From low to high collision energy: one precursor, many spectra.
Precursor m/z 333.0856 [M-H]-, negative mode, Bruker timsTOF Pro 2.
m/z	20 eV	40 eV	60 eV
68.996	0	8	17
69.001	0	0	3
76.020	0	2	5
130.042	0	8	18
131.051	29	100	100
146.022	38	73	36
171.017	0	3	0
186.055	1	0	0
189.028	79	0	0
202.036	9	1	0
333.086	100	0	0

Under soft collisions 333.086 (C17H12F3N2O2-) leads; under hard collisions 131.051 (C9H7O-) leads.
{"formula": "C17H13F3N2O2", "name": "N-[2-(1-benzofuran-2-yl)ethyl]-6-(trifluoromethyl)pyridine-3-carboxamide", "smiles": "O=C(NCCc1cc2ccccc2o1)c1ccc(C(F)(F)F)nc1"}
